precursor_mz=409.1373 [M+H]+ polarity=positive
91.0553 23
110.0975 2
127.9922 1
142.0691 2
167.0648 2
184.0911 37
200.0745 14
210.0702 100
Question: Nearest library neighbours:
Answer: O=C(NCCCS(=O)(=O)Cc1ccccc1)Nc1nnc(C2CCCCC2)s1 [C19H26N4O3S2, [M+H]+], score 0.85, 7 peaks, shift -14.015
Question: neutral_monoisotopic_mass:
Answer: 408.1290
Question: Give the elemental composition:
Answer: C18H24N4O3S2
Question: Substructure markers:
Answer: 91.0553 = benzyl/tropylium
Question: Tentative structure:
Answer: O=C(NCCS(=O)(=O)Cc1ccccc1)Nc1nnc(C2CCCCC2)s1
Question: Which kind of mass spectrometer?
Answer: Bruker timsTOF Pro 2
Question: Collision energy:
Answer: 40 eV
Question: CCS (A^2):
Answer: 200.6
